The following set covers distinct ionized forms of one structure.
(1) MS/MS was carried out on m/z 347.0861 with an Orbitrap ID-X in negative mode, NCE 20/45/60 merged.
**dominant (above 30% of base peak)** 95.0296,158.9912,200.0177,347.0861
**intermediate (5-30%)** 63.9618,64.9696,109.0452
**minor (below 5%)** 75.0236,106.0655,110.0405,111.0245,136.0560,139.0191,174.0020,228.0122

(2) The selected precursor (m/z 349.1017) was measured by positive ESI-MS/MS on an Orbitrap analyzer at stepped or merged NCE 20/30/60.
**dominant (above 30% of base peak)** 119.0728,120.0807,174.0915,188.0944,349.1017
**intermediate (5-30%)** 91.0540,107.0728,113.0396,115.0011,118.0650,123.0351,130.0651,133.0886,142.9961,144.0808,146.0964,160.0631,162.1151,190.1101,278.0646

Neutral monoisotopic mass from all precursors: 348.0934 from 347.0861 as [M-H]-, 348.0944 from 349.1017 as [M+H]+.
formula: C17H17FN2O3S
fragments: from the [M-H]- precursor, 95.0296 C6H4F-, 64.9696 HO2S-, 63.9618 O2S-
smiles: c1c(F)cccc1S(=O)(=O)NC1CCN(c2ccc(C)cc2)C1=O
name: 3-FLUORO-N-[1-(4-METHYLPHENYL)-2-OXOPYRROLIDIN-3-YL]BENZENE-1-SULFONAMIDE
